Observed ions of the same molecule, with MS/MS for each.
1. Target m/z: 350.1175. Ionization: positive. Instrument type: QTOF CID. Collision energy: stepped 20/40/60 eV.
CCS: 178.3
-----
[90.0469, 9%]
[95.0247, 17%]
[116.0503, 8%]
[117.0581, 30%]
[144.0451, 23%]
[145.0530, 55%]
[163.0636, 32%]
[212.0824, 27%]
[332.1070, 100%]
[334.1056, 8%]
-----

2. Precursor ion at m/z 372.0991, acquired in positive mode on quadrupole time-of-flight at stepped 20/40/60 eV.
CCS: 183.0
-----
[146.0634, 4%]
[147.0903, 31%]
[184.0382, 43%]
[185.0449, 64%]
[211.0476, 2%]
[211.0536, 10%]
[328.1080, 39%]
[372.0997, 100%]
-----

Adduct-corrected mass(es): 349.1102 from 350.1175 as [M+H]+; 349.1099 from 372.0991 as [M+Na]+.
Formula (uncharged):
C16H19N3O4S
What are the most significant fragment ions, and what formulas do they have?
from the [M+Na]+ precursor, 328.1080 C15H19N3NaO2S+; 211.0536 C9H11N2O2S+; 185.0449 C9H8NNaO2+; 147.0903 C7H12N2Na+
Annotated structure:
CC(C)Cn1cnc(S(=O)(=O)N2CCc3cccc(C(=O)O)c32)c1
State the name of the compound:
1-{[1-(2-methylpropyl)-1H-imidazol-4-yl]sulfonyl}-2,3-dihydro-1H-indole-7-carboxylic acid
